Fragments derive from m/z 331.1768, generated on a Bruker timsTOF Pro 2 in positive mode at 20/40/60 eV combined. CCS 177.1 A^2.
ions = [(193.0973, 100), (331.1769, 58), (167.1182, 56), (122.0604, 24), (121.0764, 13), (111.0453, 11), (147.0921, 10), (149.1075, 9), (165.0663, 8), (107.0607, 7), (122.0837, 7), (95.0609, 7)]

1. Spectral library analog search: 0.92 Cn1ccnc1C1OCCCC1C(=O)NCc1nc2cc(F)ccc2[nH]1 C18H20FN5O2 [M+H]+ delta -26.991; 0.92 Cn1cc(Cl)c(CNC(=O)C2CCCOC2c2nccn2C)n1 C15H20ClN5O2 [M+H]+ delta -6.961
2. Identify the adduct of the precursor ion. [M+H]+
3. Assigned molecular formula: C17H22N4O3
4. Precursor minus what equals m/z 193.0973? C7H10N2O
5. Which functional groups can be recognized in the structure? amide, methoxy, pyridine, imidazole
6. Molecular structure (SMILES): COc1ccc(CNC(=O)C2CCCOC2c2nccn2C)nc1
7. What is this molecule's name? (2R,3R)-N-[(5-methoxypyridin-2-yl)methyl]-2-(1-methyl-1H-imidazol-2-yl)oxane-3-carboxamide
